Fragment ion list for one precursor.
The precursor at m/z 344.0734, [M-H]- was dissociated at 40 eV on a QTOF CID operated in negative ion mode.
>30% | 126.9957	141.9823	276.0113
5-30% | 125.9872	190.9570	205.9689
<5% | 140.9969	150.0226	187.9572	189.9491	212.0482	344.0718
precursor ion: C15H19ClNO4S-
formula: C15H20ClNO4S
groups: sulfonamide, benzene ring, aryl chloride
smiles: O=S(=O)(NC1CCOC1)c1cc(Cl)ccc1OCCC1CC1
